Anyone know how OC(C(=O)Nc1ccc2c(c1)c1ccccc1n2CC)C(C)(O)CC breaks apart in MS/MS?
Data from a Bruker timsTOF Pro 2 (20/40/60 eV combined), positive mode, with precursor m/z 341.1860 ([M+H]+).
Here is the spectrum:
- Weak: 341.1856 [C20H25N2O3+],277.1324 [C18H17N2O+],276.1258 [C18H16N2O+],261.1026 [C17H13N2O+],239.1150
- Medium: 323.1752 [C20H23N2O2+],305.1651 [C20H21N2O+],249.1021 [C16H13N2O+],211.1212 [C14H15N2+],209.0697 [C13H9N2O+],208.0637 [C13H8N2O+],195.0955,194.0862,182.0860,181.0765 [C12H9N2+],167.0732 [C12H9N+],154.0655
- Strong: 237.1026 [C15H13N2O+],209.1078 [C14H13N2+]
